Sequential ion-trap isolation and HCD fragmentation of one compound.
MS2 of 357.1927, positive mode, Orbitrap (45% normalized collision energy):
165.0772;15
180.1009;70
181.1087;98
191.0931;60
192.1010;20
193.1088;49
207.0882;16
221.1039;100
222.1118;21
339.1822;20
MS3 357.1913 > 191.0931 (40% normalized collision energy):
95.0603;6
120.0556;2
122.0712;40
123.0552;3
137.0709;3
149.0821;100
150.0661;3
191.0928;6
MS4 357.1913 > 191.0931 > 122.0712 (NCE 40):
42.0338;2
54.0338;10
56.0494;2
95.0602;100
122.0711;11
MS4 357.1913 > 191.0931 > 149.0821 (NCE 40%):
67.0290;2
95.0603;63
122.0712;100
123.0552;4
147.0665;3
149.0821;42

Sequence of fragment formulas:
C19H25N4O3+ -(C10H14O2)-> C9H11N4O+ -(C3H3NO)-> C6H8N3+
C19H25N4O3+ -(C10H14O2)-> C9H11N4O+ -(C2H2O)-> C7H9N4+
adduct	[M+H]+
formula	C19H24N4O3
smiles	CC(C)c1ccc(OCC(=O)Nc2cc(N3CCOCC3)ncn2)cc1
